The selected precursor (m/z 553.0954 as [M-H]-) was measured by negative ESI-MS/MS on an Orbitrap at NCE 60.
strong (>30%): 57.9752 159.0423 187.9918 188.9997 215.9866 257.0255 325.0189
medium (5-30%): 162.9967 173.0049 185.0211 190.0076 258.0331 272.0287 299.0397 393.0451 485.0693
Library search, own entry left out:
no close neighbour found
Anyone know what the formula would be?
C27H18F4N4O3S
Major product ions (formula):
393.0451 C22H9N4O2S-, 190.0076 C8H4N3OS-, 159.0423 C8H6F3-
Predicted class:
Ethers
Molecular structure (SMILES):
N#Cc1c(Oc2ccc(F)c(NC(=O)Cc3cccc(C(F)(F)F)c3)c2)ccc2nc(NC(=O)C3CC3)sc12
